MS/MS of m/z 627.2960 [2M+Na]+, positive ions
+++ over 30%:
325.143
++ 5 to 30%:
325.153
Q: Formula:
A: C16H19FN4O
Q: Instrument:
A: Bruker timsTOF Pro 2
Q: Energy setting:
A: 20 eV
Q: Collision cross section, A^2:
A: 231.1
